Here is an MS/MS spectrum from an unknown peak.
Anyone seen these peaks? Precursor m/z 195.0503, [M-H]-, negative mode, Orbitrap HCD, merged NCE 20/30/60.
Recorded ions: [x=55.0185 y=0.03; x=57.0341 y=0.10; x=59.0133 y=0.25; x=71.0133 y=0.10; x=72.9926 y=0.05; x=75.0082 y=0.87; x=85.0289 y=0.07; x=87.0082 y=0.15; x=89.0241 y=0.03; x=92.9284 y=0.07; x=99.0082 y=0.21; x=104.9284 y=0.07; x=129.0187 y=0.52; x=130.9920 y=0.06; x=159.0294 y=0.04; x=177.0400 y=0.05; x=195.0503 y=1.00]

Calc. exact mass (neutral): 196.0583. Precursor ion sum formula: C6H11O7-. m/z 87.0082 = C3H3O3-. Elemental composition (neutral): C6H12O7. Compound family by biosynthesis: Carbohydrates / Saccharides / Monosaccharides. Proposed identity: gluconic acid. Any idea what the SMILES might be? O=C(O)C(O)C(O)C(O)C(O)CO.
